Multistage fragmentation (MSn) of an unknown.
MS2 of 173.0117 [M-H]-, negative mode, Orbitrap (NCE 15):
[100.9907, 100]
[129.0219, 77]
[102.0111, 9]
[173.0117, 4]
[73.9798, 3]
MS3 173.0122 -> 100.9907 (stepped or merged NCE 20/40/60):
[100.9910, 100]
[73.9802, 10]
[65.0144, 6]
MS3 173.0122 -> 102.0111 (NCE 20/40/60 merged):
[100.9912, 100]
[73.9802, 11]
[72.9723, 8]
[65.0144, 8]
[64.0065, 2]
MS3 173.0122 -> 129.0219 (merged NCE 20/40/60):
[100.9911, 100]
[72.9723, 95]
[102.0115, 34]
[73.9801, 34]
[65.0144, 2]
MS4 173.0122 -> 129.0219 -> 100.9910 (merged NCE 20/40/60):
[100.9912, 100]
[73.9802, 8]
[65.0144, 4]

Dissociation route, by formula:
C6H6ClN2O2- -(C3H4O2)-> C3H2ClN2-
C6H6ClN2O2- -(CO2)-> C5H6ClN2- -(C2H4)-> C3H2ClN2-
Question: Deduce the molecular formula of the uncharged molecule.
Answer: C6H7ClN2O2
Question: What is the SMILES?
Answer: CCn1ncc(Cl)c1C(=O)O
